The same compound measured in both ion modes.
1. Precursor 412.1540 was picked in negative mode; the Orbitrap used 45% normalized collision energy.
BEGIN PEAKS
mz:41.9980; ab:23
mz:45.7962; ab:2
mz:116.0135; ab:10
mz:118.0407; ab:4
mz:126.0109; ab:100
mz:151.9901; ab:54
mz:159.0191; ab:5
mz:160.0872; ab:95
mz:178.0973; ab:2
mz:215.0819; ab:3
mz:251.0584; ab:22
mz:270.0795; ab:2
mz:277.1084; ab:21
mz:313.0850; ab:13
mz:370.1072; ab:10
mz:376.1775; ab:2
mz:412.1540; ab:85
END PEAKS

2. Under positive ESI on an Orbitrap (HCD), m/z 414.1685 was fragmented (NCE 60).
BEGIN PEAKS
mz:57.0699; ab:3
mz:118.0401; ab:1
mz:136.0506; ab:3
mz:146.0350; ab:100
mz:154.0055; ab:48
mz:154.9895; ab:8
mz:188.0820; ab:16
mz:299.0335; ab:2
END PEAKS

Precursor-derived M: 413.1613 from 412.1540 as [M-H]-, 413.1612 from 414.1685 as [M+H]+.
Question: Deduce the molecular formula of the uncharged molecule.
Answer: C21H24ClN5O2
Question: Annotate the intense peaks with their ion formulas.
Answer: from the [M-H]- precursor, 251.0584 C12H12ClN2O2-; 160.0872 C9H10N3-; 151.9901 C7H3ClNO-; 126.0109 C6H5ClN-; 41.9980 CNO-
Question: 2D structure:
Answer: n1cc(C(=O)Nc2ccc(C(=O)NCC(C)C)c(Cl)c2)cc2cnn(C(C)C)c12
